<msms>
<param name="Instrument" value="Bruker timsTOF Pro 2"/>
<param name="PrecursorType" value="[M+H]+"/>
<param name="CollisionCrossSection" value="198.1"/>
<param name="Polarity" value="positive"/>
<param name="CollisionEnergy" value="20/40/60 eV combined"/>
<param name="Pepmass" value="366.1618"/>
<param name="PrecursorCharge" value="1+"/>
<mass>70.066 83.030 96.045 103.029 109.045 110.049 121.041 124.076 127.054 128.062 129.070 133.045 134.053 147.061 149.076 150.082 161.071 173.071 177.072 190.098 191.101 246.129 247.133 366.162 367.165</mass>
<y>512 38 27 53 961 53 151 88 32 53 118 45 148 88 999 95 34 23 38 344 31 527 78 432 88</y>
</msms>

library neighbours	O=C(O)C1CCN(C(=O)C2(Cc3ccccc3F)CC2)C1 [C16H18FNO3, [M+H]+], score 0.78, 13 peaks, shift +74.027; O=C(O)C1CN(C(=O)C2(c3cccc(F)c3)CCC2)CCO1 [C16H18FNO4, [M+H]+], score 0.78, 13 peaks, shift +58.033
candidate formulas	C15H26Cl2FN5 (-1.1 ppm), C21H20FN3O2 (+1.6 ppm), C13H25ClFN7S (-5.3 ppm), C10H24N9O2PS (+9.3 ppm), C13H21F2N5O5 (+9.4 ppm); 73 CHNOPSFCl formulas within 10 ppm
formula	C21H20FN3O2
precursor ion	C21H21FN3O2+
fragments	246.129 C15H17FNO+; 190.098 C10H12N3O+; 149.076 C10H10F+; 147.061 C10H8F+; 134.053 C9H7F+; 129.070 C10H9+; 109.045 C7H6F+; 70.066 C4H8N+
smiles	c1cc(C#N)cnc1OC1CCN(C(=O)C2CC(c3ccc(F)cc3)C2)C1
